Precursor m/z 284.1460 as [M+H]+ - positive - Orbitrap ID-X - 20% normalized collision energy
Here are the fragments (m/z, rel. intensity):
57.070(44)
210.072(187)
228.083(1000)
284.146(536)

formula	C15H19F2NO2
smiles	CC(C)(C)N1CC(C(=O)O)C(c2ccc(F)cc2F)C1
